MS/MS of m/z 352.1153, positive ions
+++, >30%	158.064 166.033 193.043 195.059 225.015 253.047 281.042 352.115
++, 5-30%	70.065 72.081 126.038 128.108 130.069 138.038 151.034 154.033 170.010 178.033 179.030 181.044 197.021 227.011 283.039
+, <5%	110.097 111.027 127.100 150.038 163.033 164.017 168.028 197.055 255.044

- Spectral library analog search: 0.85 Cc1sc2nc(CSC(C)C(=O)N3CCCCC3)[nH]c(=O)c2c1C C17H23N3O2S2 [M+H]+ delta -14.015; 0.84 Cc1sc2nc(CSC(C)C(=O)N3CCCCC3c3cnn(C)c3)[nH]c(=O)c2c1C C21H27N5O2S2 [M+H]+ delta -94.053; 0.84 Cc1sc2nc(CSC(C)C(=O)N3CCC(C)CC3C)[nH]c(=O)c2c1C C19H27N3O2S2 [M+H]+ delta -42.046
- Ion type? [M+H]+
- Which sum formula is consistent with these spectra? C16H21N3O2S2
- How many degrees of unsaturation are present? 8
- Inferred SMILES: Cc1sc2nc(CSC(C)C(=O)N3CCCC3)[nH]c(=O)c2c1C
- Structure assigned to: 5,6-dimethyl-2-({[1-oxo-1-(pyrrolidin-1-yl)propan-2-yl]sulfanyl}methyl)-3H,4H-thieno[2,3-d]pyrimidin-4-one
- MS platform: Bruker timsTOF Pro 2
- Which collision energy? stepped 20/40/60 eV
- CCS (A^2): 181.7
